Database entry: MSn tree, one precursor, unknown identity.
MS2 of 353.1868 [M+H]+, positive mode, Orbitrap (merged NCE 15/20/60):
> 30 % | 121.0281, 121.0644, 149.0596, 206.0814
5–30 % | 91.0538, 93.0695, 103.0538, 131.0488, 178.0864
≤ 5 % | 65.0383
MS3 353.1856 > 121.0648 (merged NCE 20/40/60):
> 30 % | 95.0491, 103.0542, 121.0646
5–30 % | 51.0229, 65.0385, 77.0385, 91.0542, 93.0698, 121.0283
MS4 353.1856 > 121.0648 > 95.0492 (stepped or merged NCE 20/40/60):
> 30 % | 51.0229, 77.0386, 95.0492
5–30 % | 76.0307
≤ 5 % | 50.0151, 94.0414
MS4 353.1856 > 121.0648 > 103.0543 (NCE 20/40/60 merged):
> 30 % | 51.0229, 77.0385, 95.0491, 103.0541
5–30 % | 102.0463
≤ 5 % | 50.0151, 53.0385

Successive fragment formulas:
C21H25N2O3+ -(C13H16N2O2)-> C8H9O+ -(C2H2)-> C6H7O+
C21H25N2O3+ -(C13H16N2O2)-> C8H9O+ -(H2O)-> C8H7+
Write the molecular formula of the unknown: C21H24N2O3
Candidate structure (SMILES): CCOc1ccccc1C(=O)NCC(=O)NC1CC(c2ccccc2)C1
